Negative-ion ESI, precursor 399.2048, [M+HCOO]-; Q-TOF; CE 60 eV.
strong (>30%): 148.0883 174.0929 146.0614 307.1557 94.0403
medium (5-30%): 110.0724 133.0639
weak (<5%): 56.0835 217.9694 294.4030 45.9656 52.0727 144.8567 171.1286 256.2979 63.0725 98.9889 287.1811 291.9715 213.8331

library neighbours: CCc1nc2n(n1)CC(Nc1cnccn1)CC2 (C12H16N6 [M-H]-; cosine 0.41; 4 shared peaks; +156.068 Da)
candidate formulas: C17H27FN4O3 (-0.3 ppm), C20H26N4O2 (+2.9 ppm), C17H30ClF3N2 (+4.6 ppm), C13H31FN6S2 (+8.6 ppm); 38 CHNOPSFCl formulas within 10 ppm
formula: C20H26N4O2
groups: amide, alcohol, benzene ring
smiles: Cn1cnnc1C1CC(O)C(CNC(=O)c2cccc(C3CCC3)c2)C1
